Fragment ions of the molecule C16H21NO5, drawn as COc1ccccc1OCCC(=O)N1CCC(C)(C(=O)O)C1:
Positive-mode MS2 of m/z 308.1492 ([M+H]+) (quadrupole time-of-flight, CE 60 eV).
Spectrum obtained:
# m/z (Th)	int	Annotation
65.0403	3	C5H5+
67.0555	3	C5H7+
68.0503	3	C4H6N+
71.0500	2	C4H7O+
77.0395	4	C6H5+
79.0552	2	C6H7+
82.0666	16	C5H8N+
84.0820	100	C5H10N+
85.0658	5	C5H9O+
92.0506	4	C6H6N+
109.0287	2	C6H5O2+
109.0662	2	C7H9O+
110.0608	4	C6H8NO+
110.0978	6	C7H12N+
112.0762	2	C6H10NO+
121.0297	13	C7H5O2+
122.0367	29	C7H6O2+
128.0720	7	C6H10NO2+
156.1025	4	C8H14NO2+
184.0968	3	C9H14NO3+
CCS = 171.6
